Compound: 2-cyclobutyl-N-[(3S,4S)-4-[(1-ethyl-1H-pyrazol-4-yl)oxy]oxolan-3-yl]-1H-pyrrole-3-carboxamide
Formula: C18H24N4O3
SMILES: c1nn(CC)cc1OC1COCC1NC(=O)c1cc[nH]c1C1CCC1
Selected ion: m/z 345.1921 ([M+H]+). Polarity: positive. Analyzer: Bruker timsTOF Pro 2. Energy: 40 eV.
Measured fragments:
INTENSE [> 30 %]:
120.0451 [C7H6NO+] 148.0769 [C9H10NO+]
MODERATE [5–30 %]:
217.1344 [C13H17N2O+]
FAINT [≤ 5 %]:
92.0503 [C6H6N+] 189.1036 [C11H13N2O+]
Collision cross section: 180.7
